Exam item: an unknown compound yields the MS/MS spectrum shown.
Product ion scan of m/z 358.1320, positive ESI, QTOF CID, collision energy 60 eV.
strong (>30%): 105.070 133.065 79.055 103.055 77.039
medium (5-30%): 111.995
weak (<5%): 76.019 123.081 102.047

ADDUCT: [M+H]+
FORMULA: C19H20ClN3O2
SMILES: CCc1ccc(C(=O)N2CCN(C(=O)c3ccc(Cl)cn3)CC2)cc1
